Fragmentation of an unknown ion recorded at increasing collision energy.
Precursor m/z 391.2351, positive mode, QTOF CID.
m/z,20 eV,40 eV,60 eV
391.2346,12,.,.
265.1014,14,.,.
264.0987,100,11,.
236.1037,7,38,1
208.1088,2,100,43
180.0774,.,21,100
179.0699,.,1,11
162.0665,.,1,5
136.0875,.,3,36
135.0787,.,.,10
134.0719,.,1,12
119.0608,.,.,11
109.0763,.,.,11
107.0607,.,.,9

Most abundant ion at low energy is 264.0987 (C12H14N3O4+); at high energy it is 180.0774 (C8H10N3O2+).
Which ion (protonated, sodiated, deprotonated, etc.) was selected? [M+H]+. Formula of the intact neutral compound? C20H30N4O4. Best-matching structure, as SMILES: CCOC(=O)N1CCc2nn(CC(=O)NC3CCCCCCC3)c(=O)cc2C1. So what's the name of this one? ethyl 2-[(cyclooctylcarbamoyl)methyl]-3-oxo-2H,3H,5H,6H,7H,8H-pyrido[4,3-c]pyridazine-6-carboxylate.
